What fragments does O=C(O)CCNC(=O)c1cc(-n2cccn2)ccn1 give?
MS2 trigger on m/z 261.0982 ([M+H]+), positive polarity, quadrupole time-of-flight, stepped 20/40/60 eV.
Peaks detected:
over 30% at m/z 144.0564 [C8H6N3+] 189.0777 [C9H9N4O+] 201.0776 [C10H9N4O+].
5 to 30% at m/z 69.0457 [C3H5N2+] 76.0190 [C5H2N+] 117.0453 [C7H5N2+] 172.0511 [C9H6N3O+] 243.0882 [C12H11N4O2+] 261.0990 [C12H13N4O3+].
up to 5% at m/z 75.0113 [C5HN+] 90.0347 [C6H4N+] 162.0666.
